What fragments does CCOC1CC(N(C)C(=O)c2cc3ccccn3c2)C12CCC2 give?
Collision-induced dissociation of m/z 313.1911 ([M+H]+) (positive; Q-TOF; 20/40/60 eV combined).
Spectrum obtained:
144.0451:999 116.0500:343 89.0392:74 313.1917:68 77.0392:28 91.0549:21
